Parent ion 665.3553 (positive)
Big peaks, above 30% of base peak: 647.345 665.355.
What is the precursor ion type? [M+H]+. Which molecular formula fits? C37H44N8O4. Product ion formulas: 647.345 C37H43N8O3+. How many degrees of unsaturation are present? 20. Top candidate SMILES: CC1CN(C2COC2)CCN1c1ccc(Nc2cc(-c3ccnc(N4CCn5c(cc6c5CC(C)(C)C6)C4=O)c3CO)cn(C)c2=O)nc1. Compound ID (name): Fenebrutinib. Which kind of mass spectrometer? Orbitrap ID-X. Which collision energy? NCE 20.
